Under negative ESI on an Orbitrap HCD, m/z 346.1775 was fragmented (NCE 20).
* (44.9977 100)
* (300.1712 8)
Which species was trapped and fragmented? [M+HCOO]-. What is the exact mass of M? 301.1790. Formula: C17H23N3O2. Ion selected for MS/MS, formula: C18H24N3O4-. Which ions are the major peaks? 300.1712 C17H22N3O2-. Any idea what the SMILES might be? c1cccc2c1C(NC(=O)N1CCNC(=O)C1)CCC2(C)C.
